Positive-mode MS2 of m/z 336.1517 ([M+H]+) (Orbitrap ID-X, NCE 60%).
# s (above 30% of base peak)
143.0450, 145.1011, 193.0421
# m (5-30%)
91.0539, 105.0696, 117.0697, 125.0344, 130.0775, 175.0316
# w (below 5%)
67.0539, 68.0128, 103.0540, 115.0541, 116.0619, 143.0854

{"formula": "C17H19F2N3O2", "smiles": "c12ccccc1CCCC2(C)NC(=O)c1cc(OC(F)F)n(C)n1"}
